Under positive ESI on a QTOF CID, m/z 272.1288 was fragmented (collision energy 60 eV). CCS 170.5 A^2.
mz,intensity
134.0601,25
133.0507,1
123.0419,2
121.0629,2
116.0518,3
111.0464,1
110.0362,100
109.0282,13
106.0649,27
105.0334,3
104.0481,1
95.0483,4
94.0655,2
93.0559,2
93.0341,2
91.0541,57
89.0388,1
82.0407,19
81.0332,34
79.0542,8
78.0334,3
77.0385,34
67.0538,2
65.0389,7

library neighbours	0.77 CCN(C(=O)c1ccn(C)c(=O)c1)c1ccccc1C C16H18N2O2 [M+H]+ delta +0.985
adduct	[M+H]+
candidate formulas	C13H18FNO4 (-1.7 ppm), C16H17NO3 (+2.5 ppm), C11H18ClN5O (+5.7 ppm), C9H22FN3OS2 (+9.9 ppm); 21 CHNOPSFCl formulas within 10 ppm
formula	C16H17NO3
diagnostic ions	77.0385 = phenyl
smiles	CCOc1ccc(OCC(=O)Nc2ccccc2)cc1
name	2-(4-ethoxyphenoxy)-N-phenylacetamide
